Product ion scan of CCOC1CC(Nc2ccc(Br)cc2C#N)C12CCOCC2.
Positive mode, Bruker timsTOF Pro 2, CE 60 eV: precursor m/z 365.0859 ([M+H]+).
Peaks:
m/e: 67.0550, 77.0394, 79.0551, 81.0701, 91.0549, 93.0705, 95.0859, 130.0537, 155.0609, 168.0690, 179.9456, 181.0766, 181.9605, 193.0756, 194.0852, 206.9559, 208.9721, 258.9871, 273.0026, 285.0022
norm. int.: 14, 100, 29, 13, 44, 28, 13, 19, 13, 7, 8, 9, 10, 7, 15, 20, 13, 10, 21, 7
